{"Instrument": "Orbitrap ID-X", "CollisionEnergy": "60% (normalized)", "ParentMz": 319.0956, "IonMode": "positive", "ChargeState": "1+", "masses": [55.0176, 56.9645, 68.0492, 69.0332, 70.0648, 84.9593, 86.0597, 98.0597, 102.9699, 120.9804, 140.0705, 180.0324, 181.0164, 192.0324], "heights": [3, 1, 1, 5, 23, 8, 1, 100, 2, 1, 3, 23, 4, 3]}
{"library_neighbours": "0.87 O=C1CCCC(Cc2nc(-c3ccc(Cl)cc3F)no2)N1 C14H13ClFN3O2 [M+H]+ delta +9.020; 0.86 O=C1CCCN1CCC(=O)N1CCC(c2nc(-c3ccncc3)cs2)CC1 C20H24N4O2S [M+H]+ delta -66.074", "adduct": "[M+H]+", "neutral_mass": "318.0884", "formula": "C15H15ClN4O2", "rdbe": "10", "smiles": "O=C(CCN1CCCC1=O)Nc1ccc2cc(Cl)cnc2n1", "name": "N-(6-chloro-1,8-naphthyridin-2-yl)-3-(2-oxopyrrolidin-1-yl)propanamide"}
